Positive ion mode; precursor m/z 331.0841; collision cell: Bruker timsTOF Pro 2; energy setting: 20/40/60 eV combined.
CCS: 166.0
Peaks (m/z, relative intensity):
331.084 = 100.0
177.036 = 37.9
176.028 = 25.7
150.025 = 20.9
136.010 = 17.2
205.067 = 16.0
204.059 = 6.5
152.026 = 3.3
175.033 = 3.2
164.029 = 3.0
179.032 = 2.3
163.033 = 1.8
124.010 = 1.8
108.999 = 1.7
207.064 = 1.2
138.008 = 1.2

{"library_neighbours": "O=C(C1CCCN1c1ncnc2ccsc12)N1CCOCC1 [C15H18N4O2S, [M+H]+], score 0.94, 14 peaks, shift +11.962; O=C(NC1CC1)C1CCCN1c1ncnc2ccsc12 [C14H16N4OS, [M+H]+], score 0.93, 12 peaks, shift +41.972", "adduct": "[M+H]+", "formula": "C13H13F3N4OS", "precursor_ion": "C13H14F3N4OS+", "fragments": "204.059 C10H10N3S+", "groups": "amide, pyrrolidine, thiophene, pyrimidine, trifluoromethyl", "smiles": "O=C(NCC(F)(F)F)C1CCCN1c1ncnc2ccsc12"}
